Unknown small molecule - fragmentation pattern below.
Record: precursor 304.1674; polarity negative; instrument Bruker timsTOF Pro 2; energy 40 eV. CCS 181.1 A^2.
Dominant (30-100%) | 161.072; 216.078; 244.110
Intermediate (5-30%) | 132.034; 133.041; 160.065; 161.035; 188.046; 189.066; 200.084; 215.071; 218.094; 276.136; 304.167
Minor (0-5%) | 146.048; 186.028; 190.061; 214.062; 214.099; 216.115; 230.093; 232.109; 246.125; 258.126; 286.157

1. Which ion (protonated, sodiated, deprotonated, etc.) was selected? [M-H]-
2. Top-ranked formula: C16H23N3O3
3. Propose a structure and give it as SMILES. CCC(O)CN(CC)C(=O)c1ccc2c(c1)[nH]c(=O)n2CC
